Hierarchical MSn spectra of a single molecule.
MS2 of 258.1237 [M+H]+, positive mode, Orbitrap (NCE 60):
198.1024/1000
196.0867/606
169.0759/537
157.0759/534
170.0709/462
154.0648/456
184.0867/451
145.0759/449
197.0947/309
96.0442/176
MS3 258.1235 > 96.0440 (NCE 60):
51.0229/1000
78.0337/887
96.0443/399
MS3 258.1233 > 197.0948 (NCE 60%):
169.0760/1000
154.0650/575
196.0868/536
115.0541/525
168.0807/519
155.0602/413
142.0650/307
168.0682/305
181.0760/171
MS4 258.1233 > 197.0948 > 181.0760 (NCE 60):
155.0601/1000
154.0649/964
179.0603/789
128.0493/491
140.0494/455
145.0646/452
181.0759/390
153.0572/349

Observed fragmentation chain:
C14H16N3O2+ -(C2H5O2)-> C12H11N3+ -(H2N)-> C12H9N2+
{"formula": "C14H15N3O2", "smiles": "Cn1nc(C2CC2)c2c(C(=O)O)cc(C3CC3)nc21"}
